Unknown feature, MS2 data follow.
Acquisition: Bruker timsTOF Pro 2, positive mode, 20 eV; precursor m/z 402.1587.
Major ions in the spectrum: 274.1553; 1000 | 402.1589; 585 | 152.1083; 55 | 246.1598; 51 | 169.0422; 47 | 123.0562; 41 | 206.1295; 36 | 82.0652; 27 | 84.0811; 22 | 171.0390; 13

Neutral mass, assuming [M+H]+: 402.1587 - 1.0073 = 401.1514 Da.
Accurate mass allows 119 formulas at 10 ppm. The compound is C21H24ClN3O3 (+2.0 ppm, 11 rings plus double bonds).
Going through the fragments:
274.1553 C15H20N3O2+, loss of C6H5ClO
246.1598 C14H20N3O+, loss of C7H5ClO2
206.1295 C11H16N3O+, loss of C10H9ClO2
169.0422 C9H10ClO+, loss of C12H15N3O2
152.1083 C9H14NO+, loss of C12H11ClN2O2
Fragments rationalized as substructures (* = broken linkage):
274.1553 *C(C)(C)C(=O)N1CCC(NC(=O)c2ccncc2)CC1
206.1295 *N1CCC(NC(=O)c2ccncc2)CC1
169.0422 *C(C)(C)Oc1ccc(Cl)cc1
152.1083 *C1CCN(C(=O)C(*)(C)C)CC1
Result: N-{1-[2-(4-chlorophenoxy)-2-methylpropanoyl]piperidin-4-yl}pyridine-4-carboxamide | C21H24ClN3O3 | CC(C)(Oc1ccc(Cl)cc1)C(=O)N1CCC(NC(=O)c2ccncc2)CC1
